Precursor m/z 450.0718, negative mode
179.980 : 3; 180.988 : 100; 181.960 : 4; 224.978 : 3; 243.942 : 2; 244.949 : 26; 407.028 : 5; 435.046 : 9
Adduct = [M-H]-
Neutral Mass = 451.0791
Formula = C20H22ClN3O3S2
Smiles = COc1ccc(NS(=O)(=O)c2sc3ccc(Cl)cc3c2C)cc1N1CCNCC1
Instrument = Orbitrap ID-X
Collision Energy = NCE 45
